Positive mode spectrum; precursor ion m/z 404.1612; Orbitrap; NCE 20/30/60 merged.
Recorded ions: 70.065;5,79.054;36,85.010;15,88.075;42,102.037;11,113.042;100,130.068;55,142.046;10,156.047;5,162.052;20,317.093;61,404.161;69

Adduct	[M+H]+
Fragments	317.093 C14H16F3N2OS+, 162.052 C7H7F3N+, 142.046 C7H6F2N+, 130.068 C6H12NS+, 113.042 C6H9S+, 88.075 C4H10NO+, 85.010 C4H5S+, 79.054 C6H7+
Formula	C18H24F3N3O2S
Smiles	O=C(NCC1(N2CCOCC2)CCSCC1)Nc1ccccc1C(F)(F)F
